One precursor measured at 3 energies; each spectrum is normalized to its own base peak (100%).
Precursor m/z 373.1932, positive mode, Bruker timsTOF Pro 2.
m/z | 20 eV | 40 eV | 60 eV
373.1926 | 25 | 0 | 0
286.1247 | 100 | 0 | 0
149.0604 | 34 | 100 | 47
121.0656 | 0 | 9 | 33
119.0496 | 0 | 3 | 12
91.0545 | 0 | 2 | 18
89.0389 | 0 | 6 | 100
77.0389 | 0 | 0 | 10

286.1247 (C17H17FNO2+) is most intense at low collision energy but is overtaken by 89.0389 (C7H5+) at high collision energy.
What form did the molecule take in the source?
[M+H]+
Which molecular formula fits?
C21H25FN2O3
Identify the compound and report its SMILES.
COCc1cccc(C(=O)NCC(c2cccc(F)c2)N2CCOCC2)c1
